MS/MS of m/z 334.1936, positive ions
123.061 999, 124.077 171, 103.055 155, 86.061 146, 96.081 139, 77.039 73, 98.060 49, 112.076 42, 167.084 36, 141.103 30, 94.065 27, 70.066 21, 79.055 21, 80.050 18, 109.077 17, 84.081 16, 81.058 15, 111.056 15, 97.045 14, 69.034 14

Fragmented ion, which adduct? [M+H]+
What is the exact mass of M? 333.1853
Which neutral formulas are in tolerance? C10H23N9O4 (-2.9 ppm), C18H24FN3O2 (+3.2 ppm), C13H22F3N7 (-7.7 ppm), C11H21F2N9O (+7.8 ppm), C17H32ClNOS (-9.0 ppm); 27 CHNOPSFCl formulas within 10 ppm
Which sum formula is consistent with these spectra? C18H24FN3O2
What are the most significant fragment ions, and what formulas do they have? 123.061 C8H8F+; 103.055 C8H7+; 96.081 C6H10N+; 86.061 C4H8NO+; 77.039 C6H5+
Diagnostic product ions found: 77.039 = phenyl; 70.066 = pyrrolinium (proline/pyrrolidine immonium)
Any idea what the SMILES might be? Cc1cc(F)ccc1CC(C)NC(=O)N1CC(N2CCCC2=O)C1
Which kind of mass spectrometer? Bruker timsTOF Pro 2
Collision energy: 60 eV
CCS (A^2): 175.2
